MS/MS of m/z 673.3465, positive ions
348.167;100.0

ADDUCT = [2M+Na]+
FORMULA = C19H23N3O2
INSTRUMENT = Bruker timsTOF Pro 2
COLLISION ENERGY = 40 eV
CCS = 266.9
